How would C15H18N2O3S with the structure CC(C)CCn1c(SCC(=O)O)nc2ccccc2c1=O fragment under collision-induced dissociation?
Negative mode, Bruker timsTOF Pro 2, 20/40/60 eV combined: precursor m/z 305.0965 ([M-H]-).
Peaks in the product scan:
peak_list = [(145.0402,6,"C8H5N2O-"),(161.0367,12),(231.1131,100),(231.9819,2),(232.1105,8)]
